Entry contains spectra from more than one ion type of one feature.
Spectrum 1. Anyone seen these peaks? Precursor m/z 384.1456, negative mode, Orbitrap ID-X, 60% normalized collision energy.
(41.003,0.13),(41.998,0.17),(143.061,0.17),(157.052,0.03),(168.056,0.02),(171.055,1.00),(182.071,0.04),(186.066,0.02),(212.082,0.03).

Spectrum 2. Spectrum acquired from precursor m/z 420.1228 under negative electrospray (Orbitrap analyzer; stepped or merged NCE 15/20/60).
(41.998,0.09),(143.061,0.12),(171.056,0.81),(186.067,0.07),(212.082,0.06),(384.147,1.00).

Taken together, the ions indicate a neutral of 385.1529 from 384.1456 as [M-H]-, 385.1534 from 420.1228 as [M+Cl]-.
Top-ranked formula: C22H19N5O2
Peak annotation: from the [M+Cl]- precursor, 384.147 C22H18N5O2-, 186.067 C10H8N3O-, 171.056 C10H7N2O-, 143.061 C9H7N2-, 41.998 CNO-
What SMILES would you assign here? O=C(NCCn1nc(-c2ccccc2)ccc1=O)c1cc(-c2ccccc2)n[nH]1
